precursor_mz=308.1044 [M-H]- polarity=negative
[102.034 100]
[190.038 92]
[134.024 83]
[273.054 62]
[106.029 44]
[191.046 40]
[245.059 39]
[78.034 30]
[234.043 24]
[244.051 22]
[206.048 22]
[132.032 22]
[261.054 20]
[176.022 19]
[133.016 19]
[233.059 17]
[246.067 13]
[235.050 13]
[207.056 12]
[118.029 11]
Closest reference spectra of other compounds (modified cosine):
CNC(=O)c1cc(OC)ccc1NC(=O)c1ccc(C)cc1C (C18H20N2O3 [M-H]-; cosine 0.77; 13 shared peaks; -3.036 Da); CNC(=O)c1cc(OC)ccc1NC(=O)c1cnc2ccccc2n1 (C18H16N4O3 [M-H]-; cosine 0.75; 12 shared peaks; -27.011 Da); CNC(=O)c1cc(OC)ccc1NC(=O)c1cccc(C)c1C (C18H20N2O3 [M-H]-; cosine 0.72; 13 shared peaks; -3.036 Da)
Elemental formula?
C17H15N3O3
Can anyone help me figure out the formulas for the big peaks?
191.046 C9H7N2O3-, 190.038 C9H6N2O3-, 102.034 C7H4N-
Calc. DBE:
12
What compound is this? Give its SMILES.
CNC(=O)c1cc(OC)ccc1NC(=O)c1ccc(C#N)cc1
Instrument:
Bruker timsTOF Pro 2
Energy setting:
60 eV
Collision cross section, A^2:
174.0
